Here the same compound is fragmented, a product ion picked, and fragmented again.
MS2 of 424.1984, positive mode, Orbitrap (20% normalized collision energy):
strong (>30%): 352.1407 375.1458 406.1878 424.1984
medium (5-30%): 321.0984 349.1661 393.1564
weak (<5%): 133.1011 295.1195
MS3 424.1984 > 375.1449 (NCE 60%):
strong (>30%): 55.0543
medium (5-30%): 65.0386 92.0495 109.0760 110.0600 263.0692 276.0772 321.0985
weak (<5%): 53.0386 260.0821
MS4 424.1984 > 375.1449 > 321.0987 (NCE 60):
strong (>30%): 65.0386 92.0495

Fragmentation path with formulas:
C22H26N5O4+ -(CH7NO)-> C21H19N4O3+ -(C4H6)-> C17H13N4O3+
ADDUCT: [M+H]+
FORMULA: C22H25N5O4
SMILES: CNC(=O)Nc1cc(Oc2cncc(C)c2)c(-c2ccc(OCC(C)(C)O)nc2)cn1
